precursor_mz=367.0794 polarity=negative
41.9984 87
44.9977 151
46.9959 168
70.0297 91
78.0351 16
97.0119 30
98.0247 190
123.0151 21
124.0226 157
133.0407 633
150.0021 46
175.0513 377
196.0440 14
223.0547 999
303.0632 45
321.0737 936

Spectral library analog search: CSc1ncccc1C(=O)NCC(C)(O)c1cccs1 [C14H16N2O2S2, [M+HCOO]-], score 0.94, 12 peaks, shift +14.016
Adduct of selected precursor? [M+HCOO]-
Possible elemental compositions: C15H18N2O2S2 (+0.7 ppm), C9H15ClF4N4O2 (-2.4 ppm), C12H16F2N2O4S (+4.1 ppm), C20H15FOS (-4.9 ppm); 44 CHNOPSFCl formulas within 5 ppm
Give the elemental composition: C15H18N2O2S2
Main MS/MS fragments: 321.0737 C15H17N2O2S2-; 223.0547 C10H11N2O2S-; 133.0407 C7H5N2O-
What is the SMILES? CSc1ncccc1C(=O)NCC(C)(O)Cc1ccsc1
Which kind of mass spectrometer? Orbitrap ID-X, MSn scans merged into one pseudo-MS2
Which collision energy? NCE 15/20/40/60 merged
